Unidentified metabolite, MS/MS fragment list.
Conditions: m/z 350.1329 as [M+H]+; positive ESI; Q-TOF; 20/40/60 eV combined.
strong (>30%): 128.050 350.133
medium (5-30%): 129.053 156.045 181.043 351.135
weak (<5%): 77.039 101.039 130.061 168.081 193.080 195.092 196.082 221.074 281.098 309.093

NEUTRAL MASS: 349.1249
PRECURSOR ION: C20H20N3OS+
FRAGMENTS: 309.093 C17H15N3OS+; 181.043 C8H9N2OS+; 156.045 C10H6NO+; 128.050 C9H6N+
FORMULA: C20H19N3OS
RDBE: 13
GROUPS: amide, benzene ring, pyridine, thiazole
SMILES: C=CCN(C(=O)c1ccc2ccccc2n1)c1nc2c(s1)CCCC2
